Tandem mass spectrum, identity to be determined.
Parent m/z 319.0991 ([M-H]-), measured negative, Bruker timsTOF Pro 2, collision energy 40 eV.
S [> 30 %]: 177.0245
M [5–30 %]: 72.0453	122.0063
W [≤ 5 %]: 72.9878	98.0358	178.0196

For [M-H]- the neutral molecule weighs 319.0991 + 1.0073 = 320.1064.
Accurate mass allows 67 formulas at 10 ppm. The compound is C13H16N6O2S (+2.6 ppm, 9 rings plus double bonds).
Main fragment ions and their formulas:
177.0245 C7H5N4S-, loss of C6H10N2O2
72.0453 C3H6NO-, loss of C10H9N5OS
The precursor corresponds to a C13H16N6O2S species with structure CNC(=O)CCN(C)C(=O)Nc1nnc(-c2ccccn2)s1.
